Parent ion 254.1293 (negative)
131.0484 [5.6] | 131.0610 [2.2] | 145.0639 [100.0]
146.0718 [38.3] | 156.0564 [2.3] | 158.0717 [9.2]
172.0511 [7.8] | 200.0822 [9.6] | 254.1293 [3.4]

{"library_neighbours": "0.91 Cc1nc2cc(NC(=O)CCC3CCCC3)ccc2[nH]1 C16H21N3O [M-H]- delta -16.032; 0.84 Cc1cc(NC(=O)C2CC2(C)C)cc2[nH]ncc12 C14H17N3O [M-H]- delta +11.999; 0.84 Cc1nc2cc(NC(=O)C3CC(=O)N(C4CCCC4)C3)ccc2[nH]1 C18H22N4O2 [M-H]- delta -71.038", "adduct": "[M-H]-", "candidate_formulas": "C7H21N5O3S (+0.3 ppm), C15H17N3O (-2.3 ppm), C10H17F4N3 (+2.8 ppm), C7H19ClFN7 (-3.4 ppm), C8H14FN9 (+3.7 ppm)", "formula": "C15H17N3O", "fragments": "200.0822 C11H10N3O-, 146.0718 C8H8N3-, 145.0639 C8H7N3-", "smiles": "Cc1nc2ccc(NC(=O)C3CC4CC4C3)cc2[nH]1", "instrument": "Orbitrap ID-X", "collision_energy": "NCE 60%"}
